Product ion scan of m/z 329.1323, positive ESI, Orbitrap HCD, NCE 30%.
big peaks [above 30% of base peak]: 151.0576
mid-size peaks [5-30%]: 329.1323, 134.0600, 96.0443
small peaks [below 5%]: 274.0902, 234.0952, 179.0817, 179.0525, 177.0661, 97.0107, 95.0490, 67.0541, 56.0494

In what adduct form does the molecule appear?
[M+H]+
Formula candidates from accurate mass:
C14H23ClF2O4 (-0.8 ppm), C18H20N2O2S (+1.4 ppm), C12H26Cl2N4S (-1.5 ppm), C15H24ClF3S (+3.3 ppm), C16H25O3PS (-3.6 ppm); 29 CHNOPSFCl formulas within 5 ppm
Provide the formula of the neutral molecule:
C18H20N2O2S
Which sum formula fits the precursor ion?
C18H21N2O2S+
Which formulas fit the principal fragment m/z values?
234.0952 C13H16NOS+, 177.0661 C9H9N2O2+, 151.0576 C9H11S+, 134.0600 C8H8NO+, 96.0443 C5H6NO+, 56.0494 C3H6N+
Structure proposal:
c1ccncc1OC1CN(C(=O)C2(c3cccs3)CCCC2)C1
